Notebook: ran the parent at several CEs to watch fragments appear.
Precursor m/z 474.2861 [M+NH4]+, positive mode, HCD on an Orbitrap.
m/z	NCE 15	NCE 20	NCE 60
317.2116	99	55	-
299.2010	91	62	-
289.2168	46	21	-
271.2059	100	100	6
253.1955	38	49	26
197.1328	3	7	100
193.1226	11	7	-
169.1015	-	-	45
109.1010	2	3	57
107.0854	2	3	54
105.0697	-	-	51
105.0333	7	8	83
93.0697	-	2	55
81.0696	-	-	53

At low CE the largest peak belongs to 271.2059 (C19H27O+); by high CE, 197.1328 (C15H17+) is largest.
- Write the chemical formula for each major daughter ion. 317.2116 C20H29O3+; 299.2010 C20H27O2+; 289.2168 C19H29O2+; 271.2059 C19H27O+; 253.1955 C19H25+; 197.1328 C15H17+; 193.1226 C12H17O2+; 169.1015 C13H13+
- Write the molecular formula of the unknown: C27H36O6
- Which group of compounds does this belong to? Diterpenoids
- Inferred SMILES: C=C1C(O)C(OC(=O)c2ccccc2)C2C(C)(C(=O)O)CCCC2(C)C1CCC(C)=CCO
- Organisms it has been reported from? Scoparia dulcis
